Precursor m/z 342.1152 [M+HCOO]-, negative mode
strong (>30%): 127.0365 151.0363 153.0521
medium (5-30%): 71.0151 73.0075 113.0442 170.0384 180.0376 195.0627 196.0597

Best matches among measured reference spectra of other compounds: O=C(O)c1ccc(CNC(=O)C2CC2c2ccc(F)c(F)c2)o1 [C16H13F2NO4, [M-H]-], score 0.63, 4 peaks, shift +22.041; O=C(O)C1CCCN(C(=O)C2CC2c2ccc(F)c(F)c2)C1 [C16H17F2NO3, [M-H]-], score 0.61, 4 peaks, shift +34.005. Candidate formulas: C9H18F2N5O2P (+1.3 ppm), C18H16FNO2 (+1.6 ppm), C15H17F2NO3 (-2.2 ppm), C15H20FNO2S (-9.7 ppm); 29 CHNOPSFCl formulas within 10 ppm. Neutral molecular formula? C15H17F2NO3. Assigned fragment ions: 196.0597 C10H8F2NO-; 195.0627 C11H9F2O-; 153.0521 C9H7F2-; 151.0363 C9H5F2-; 127.0365 C7H5F2-; 73.0075 C6H-; 71.0151 C3H3O2-. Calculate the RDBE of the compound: 7. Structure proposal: c1c(C2CC2C(=O)NCC2(O)CCOC2)ccc(F)c1F. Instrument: Bruker timsTOF Pro 2. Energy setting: 60 eV. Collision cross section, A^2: 178.7.
